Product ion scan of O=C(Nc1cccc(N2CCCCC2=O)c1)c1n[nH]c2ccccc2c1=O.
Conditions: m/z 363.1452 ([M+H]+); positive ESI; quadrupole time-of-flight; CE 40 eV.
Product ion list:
132.044 2
145.040 16
173.035 14
191.119 100
